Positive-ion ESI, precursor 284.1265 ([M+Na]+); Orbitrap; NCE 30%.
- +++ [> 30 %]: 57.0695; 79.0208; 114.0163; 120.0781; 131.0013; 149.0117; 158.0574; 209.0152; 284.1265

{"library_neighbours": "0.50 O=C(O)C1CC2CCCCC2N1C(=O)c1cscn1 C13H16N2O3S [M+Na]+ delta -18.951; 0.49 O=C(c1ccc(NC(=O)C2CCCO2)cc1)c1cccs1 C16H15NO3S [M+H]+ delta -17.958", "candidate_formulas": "C8H19N7OS (+0.4 ppm), C12H20FNO4 (-1.4 ppm), C15H19NO3 (+3.0 ppm), C13H21F2NS (+3.8 ppm)", "formula": "C15H19NO3", "diagnostic_ions": "57.0695 = butyl cation", "smiles": "Cc1ccccc1C(=O)NC1(C(=O)O)CCCCC1"}
